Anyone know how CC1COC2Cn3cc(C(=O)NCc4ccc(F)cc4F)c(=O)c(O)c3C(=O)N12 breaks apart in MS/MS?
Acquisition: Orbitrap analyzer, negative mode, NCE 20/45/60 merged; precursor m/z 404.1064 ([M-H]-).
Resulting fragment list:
mz,intensity,formula
41.9981,6,CNO-
110.0242,7,C5H4NO2-
126.0190,7,
133.0036,7,C6HN2O2-
133.0399,4,C7H5N2O-
134.0242,4,C7H4NO2-
136.0033,4,C6H2NO3-
136.0396,10,C7H6NO2-
148.0271,4,C7H4N2O2-
151.0142,6,C6H3N2O3-
177.0296,11,C8H5N2O3-
187.0504,3,C10H7N2O2-
205.0610,12,C10H9N2O3-
277.0419,16,
279.0578,4,
295.0529,6,
305.0369,22,
346.0622,4,
374.0945,9,C18H14F2N3O4-
404.1050,100,C19H16F2N3O5-
